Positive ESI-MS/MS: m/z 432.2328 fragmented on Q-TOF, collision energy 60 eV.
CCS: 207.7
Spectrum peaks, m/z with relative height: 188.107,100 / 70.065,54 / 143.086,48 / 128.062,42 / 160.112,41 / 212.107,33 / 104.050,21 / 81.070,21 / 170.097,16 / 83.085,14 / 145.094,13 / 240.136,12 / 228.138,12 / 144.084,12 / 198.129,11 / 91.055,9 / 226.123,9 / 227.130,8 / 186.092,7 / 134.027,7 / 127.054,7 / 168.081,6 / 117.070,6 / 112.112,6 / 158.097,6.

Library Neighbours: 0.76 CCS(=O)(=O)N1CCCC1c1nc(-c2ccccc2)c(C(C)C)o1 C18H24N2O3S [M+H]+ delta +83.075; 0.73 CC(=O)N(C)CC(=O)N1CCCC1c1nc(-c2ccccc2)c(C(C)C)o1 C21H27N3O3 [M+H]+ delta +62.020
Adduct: [M+H]+
Formula: C23H33N3O3S
Fragments: 212.107 C14H14NO+, 188.107 C12H14NO+, 160.112 C11H14N+, 104.050 C7H6N+, 70.065 C4H8N+
Smiles: c1(-c2nc(C3CCCN3S(=O)(=O)N(C)C3CCCCC3)oc2C(C)C)ccccc1
